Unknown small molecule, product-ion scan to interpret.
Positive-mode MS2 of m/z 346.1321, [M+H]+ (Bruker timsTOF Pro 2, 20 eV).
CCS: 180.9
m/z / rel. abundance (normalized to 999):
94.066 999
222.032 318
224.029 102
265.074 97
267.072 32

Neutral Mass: 345.1244
Precursor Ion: C18H21ClN3O2+
Fragments: 265.074 C13H14ClN2O2+; 222.032 C11H9ClNO2+; 94.066 C6H8N+
Formula: C18H20ClN3O2
Rdbe: 10
Groups: amide; lactam; benzene ring; aryl chloride
Smiles: CN(Cc1cccn1C)C(=O)c1cc(N2CCCC2=O)ccc1Cl
